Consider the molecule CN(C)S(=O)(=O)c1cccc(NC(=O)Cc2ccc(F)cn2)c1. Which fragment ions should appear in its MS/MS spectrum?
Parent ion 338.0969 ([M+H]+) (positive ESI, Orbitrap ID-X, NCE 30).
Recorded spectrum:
201.069 = 5 = C8H13N2O2S+ | 156.045 = 11 | 138.035 = 38 = C7H5FNO+ | 128.050 = 100 | 110.040 = 2 = C6H5FN+
